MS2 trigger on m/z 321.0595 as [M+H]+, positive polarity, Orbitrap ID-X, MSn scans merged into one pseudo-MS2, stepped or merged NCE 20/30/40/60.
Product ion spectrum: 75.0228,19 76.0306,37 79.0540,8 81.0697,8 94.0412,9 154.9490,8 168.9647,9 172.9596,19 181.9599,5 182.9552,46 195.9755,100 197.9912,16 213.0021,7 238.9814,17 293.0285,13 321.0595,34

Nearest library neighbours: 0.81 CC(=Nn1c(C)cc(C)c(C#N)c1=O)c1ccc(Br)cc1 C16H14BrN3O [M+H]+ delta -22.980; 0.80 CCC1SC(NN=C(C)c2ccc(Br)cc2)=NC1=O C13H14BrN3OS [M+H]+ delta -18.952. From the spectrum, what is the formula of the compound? C15H17BrN2O. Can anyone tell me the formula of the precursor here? C15H18BrN2O+. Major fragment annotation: 195.9755 C8H7BrN+, 76.0306 C6H4+, 75.0228 C6H3+. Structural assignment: CC(=NNC(=O)C1CC12CCC2)c1ccc(Br)cc1.
